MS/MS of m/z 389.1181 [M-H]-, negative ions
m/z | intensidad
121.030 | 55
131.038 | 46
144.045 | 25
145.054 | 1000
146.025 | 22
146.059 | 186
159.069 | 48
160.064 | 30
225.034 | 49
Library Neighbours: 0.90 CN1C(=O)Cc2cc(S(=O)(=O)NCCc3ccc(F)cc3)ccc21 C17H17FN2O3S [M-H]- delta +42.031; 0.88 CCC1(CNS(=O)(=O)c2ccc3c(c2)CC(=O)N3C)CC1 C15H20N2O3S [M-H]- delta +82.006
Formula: C19H22N2O5S
Fragments: 225.034 C9H9N2O3S-; 145.054 C9H7NO-; 121.030 C7H5O2-
Smiles: COc1ccc(CCNS(=O)(=O)c2ccc3c(c2)CC(=O)N3C)cc1OC
Instrument: Bruker timsTOF Pro 2
Collision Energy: 60 eV
Ccs: 187.2
